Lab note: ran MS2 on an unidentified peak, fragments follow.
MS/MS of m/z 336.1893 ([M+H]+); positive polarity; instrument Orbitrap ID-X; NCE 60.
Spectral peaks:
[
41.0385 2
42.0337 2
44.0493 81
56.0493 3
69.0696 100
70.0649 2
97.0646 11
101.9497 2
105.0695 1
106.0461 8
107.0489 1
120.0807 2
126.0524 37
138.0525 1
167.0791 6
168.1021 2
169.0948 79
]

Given [M+H]+, one obtains M = 336.1893 - 1.0073 = 335.1820 Da.
Formula: C15H24F3N3O2, -0.1 ppm, RDBE 4 (one of 16 candidates at 5 ppm).
Fragment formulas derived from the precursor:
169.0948 C6H12F3N2+, loss of C9H13NO2
126.0524 C4H7F3N+, loss of C11H18N2O2
97.0646 C6H9O+, loss of C9H16F3N3O
69.0696 C5H9+, loss of C10H16F3N3O2
44.0493 C2H6N+, loss of C13H19F3N2O2
Formula C15H24F3N3O2 - structure CC(NC(=O)C1CCCC1)C(=O)N1CCN(CC(F)(F)F)CC1.
